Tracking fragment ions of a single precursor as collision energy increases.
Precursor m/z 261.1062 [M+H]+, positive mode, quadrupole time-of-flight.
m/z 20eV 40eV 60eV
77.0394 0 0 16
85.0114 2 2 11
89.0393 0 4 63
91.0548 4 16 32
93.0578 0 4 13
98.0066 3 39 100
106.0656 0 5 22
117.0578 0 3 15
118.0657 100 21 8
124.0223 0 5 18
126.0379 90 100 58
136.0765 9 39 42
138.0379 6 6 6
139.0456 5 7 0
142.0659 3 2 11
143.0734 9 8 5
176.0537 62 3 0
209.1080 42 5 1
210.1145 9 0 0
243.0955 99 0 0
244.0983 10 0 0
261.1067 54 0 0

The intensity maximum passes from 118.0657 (C8H8N+) at low energy to 98.0066 (C4H4NS+) at high energy.
1. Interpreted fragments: 243.0955 C14H15N2S+, 136.0765 C8H10NO+, 126.0379 C6H8NS+, 124.0223 C6H6NS+, 118.0657 C8H8N+, 117.0578 C8H7N+, 106.0656 C7H8N+, 98.0066 C4H4NS+
2. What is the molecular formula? C14H16N2OS
3. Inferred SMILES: OCc1cccc(NCc2cnc(C3CC3)s2)c1
